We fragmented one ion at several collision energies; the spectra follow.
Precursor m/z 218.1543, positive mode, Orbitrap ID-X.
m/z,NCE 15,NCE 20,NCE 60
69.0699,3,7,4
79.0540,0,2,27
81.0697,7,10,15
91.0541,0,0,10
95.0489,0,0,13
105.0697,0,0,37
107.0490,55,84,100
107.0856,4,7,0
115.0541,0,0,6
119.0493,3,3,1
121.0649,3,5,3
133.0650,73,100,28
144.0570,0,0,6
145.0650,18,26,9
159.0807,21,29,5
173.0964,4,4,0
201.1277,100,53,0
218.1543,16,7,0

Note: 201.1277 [C14H17O+] is the top peak at low CE, replaced by 107.0490 [C7H7O+] once the energy is high.
adduct: [M+H-H2O]+
fragments: 201.1277 C14H17O+, 159.0807 C11H11O+, 145.0650 C10H9O+, 133.0650 C9H9O+, 107.0490 C7H7O+, 105.0697 C8H9+, 95.0489 C6H7O+, 81.0697 C6H9+
formula: C14H21NO2
smiles: NCC(c1ccc(O)cc1)C1(O)CCCCC1
